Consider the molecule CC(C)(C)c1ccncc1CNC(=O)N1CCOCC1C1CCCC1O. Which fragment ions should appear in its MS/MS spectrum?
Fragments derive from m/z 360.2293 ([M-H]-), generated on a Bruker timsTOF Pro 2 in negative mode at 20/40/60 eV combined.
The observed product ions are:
Large:
360.230 [C20H30N3O3-]
Medium:
109.066 [C7H9O-] 132.033 [C7H4N2O-] 140.108 [C8H14NO-] 170.118 [C9H16NO2-] 189.103 [C11H13N2O-]
Small:
95.050 [C6H7O-] 122.097 [C8H12N-] 152.107 [C9H14NO-]
Ion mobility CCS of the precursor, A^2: 202.6
